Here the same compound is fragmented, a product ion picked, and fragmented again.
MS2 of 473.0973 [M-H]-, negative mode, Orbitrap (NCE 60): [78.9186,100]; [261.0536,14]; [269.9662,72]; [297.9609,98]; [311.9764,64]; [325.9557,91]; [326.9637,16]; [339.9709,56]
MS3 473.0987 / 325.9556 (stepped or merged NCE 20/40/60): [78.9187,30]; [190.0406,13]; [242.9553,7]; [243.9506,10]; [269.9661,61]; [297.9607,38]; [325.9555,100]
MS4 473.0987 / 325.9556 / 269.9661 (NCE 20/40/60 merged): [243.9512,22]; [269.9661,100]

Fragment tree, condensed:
C22H23BrFN4O2-, minus C8H18FN gives C14H5BrN3O2-, minus C2O2 gives C12H5BrN3-
- So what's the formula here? C22H24BrFN4O2
- What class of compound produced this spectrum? Organoheterocyclic compounds > Diazanaphthalenes > Benzodiazines
- SMILES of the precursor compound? COc1cc2c(Nc3ccc(Br)cc3F)ncnc2cc1OCC1CCN(C)CC1
- Putative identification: Vandetanib
